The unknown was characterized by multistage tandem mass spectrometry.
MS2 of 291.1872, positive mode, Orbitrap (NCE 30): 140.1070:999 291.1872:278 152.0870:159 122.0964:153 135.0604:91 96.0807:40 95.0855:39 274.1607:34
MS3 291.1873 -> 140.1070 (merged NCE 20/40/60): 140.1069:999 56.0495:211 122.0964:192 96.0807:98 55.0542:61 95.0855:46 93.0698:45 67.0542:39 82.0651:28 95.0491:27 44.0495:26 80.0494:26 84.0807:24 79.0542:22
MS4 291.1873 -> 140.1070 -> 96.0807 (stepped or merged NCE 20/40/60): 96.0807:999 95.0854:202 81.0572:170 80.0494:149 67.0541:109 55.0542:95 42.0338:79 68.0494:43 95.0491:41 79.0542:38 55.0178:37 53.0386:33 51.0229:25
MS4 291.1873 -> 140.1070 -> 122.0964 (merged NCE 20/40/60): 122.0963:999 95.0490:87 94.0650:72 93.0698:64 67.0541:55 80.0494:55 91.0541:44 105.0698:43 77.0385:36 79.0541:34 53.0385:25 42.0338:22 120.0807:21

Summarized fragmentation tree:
C17H24FN2O+ -(C9H10FN)-> C8H14NO+ -(C2H4O)-> C6H10N+
C17H24FN2O+ -(C9H10FN)-> C8H14NO+ -(H2O)-> C8H12N+
Q: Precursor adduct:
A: [M+H]+
Q: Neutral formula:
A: C17H23FN2O
Q: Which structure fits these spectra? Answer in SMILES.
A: O=C(CCC1CCNCC1)NC1CC1c1cccc(F)c1
Q: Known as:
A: N-[2-(3-fluorophenyl)cyclopropyl]-3-(piperidin-4-yl)propanamide
